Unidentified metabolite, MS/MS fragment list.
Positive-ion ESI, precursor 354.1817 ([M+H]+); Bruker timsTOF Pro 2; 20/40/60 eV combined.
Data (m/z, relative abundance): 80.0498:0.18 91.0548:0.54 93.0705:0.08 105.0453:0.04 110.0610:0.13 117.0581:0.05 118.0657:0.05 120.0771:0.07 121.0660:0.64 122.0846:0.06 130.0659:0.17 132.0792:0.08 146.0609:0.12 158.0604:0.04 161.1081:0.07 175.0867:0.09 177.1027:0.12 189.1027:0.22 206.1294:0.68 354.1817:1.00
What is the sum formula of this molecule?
C20H23N3O3
Assigned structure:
COc1ccccc1CC(=O)NCC1CC(=O)N(C)C1c1ccncc1
